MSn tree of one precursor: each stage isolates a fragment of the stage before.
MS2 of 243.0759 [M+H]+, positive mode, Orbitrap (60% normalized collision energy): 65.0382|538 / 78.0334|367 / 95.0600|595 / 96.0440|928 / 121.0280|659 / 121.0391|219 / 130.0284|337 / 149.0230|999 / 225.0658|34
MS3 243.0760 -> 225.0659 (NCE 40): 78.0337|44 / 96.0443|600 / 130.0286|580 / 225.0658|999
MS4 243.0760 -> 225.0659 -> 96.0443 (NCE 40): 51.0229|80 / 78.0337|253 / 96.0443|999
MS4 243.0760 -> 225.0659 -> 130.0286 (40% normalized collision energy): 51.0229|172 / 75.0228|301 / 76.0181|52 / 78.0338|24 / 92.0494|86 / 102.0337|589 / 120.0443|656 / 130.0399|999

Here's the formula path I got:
C13H11N2O3+ -(H2O)-> C13H9N2O2+ -(C5H5NO)-> C8H4NO+
Candidate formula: C13H10N2O3
Structure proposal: O=C(O)c1ccccc1C(=O)Nc1ccccn1
